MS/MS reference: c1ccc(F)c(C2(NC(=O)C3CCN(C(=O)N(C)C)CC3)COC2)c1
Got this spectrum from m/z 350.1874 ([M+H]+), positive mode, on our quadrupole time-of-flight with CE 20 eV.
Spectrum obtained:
305.130/1.000 C16H18FN2O3+; 350.188/0.821 C18H25FN3O3+; 112.076/0.789 C6H10NO+; 287.119/0.355 C16H16FN2O2+; 183.113/0.209 C9H15N2O2+; 155.082/0.105 C7H11N2O2+; 137.071/0.100 C7H9N2O+; 111.092/0.086 C6H11N2+; 182.128/0.069 C9H16N3O+; 151.056/0.068 C9H8FO+; 261.140/0.055 C15H18FN2O+; 155.118/0.039 C8H15N2O+
